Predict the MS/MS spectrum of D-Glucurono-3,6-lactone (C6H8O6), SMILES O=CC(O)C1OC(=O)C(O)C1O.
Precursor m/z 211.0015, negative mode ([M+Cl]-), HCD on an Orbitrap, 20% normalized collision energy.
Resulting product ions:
m/z 59.013 I 40 ann C2H3O2-; m/z 85.029 I 220 ann C4H5O2-; m/z 95.013 I 76 ann C5H3O2-; m/z 103.003 I 36 ann C3H3O4-; m/z 113.024 I 999 ann C5H5O3-; m/z 175.025 I 71 ann C6H7O6-; m/z 211.001 I 46
